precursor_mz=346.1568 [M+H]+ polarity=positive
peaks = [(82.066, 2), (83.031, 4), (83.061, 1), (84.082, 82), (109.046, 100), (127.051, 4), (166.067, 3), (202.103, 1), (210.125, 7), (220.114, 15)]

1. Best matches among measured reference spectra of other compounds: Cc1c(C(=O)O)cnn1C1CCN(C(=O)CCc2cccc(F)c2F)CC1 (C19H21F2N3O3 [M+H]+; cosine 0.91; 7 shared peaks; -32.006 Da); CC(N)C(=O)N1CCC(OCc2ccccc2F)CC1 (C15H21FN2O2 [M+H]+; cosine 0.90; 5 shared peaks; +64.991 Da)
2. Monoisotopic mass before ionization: 345.1489
3. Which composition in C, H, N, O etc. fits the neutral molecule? C18H20FN3O3
4. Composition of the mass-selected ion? C18H21FN3O3+
5. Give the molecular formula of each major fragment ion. 220.114 C13H15FNO+; 109.046 C7H6F+; 84.082 C5H10N+
6. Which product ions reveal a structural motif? 109.046 = fluorobenzyl, 84.082 = tetrahydropyridinium (piperidine type)
7. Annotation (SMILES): Cc1c(C(=O)O)cnn1C1CCN(C(=O)Cc2ccc(F)cc2)CC1
8. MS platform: Bruker timsTOF Pro 2
9. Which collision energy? 40 eV
10. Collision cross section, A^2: 182.1
